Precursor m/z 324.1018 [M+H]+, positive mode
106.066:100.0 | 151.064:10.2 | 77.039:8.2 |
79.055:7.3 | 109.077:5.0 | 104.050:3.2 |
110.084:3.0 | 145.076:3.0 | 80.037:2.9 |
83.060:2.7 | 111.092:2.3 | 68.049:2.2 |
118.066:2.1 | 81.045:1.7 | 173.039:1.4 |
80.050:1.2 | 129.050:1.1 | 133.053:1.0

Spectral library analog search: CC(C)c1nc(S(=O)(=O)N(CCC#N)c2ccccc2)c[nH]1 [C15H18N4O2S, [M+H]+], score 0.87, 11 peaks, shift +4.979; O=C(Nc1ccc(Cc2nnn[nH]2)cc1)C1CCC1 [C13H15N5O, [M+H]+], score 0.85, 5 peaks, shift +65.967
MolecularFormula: C14H17N3O4S
Detected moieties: carboxylic acid, aniline nitrogen, sulfonamide, benzene ring, imidazole
Propose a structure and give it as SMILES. CCn1cc(S(=O)(=O)Nc2cccc(CC(=O)O)c2)nc1C
Known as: 2-[3-(1-ethyl-2-methyl-1H-imidazole-4-sulfonamido)phenyl]acetic acid
Instrument: Bruker timsTOF Pro 2
Collision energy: 60 eV
Collision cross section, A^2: 167.1
